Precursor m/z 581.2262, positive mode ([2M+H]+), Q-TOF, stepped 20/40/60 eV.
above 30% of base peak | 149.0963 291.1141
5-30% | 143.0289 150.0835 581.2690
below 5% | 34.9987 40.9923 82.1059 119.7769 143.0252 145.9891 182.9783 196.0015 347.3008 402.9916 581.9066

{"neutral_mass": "290.1089", "precursor_ion": "C30H37N4O4S2+", "fragments": "149.0963 C10H13O+; 143.0289 C5H7N2OS+", "formula": "C15H18N2O2S", "rdbe": "8", "groups": "amide; methoxy; benzene ring; thiazole", "smiles": "COc1ccccc1C(C)(C)NC(=O)c1csc(C)n1", "name": "N-[2-(2-methoxyphenyl)propan-2-yl]-2-methyl-1,3-thiazole-4-carboxamide"}
